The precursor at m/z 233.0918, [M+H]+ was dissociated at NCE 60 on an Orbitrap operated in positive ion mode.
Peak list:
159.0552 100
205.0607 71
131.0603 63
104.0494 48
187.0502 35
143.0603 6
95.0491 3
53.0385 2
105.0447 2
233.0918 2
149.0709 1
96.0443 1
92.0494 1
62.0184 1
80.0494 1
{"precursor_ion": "C12H13N2O3+", "neutral_losses": "C2H4 (ethylene) to 205.0607, C3H6O2 (C3H6O2 (methyl acetate or propionic acid)) to 159.0552", "formula": "C12H12N2O3", "rdbe": "8", "np_class": "Alkaloids > Nicotinic acid alkaloids", "smiles": "c1(C)ccc2c(=O)c(C(=O)O)cn(CC)c2n1", "name": "nalidixic acid", "reported_from": "Phaseolus vulgaris"}
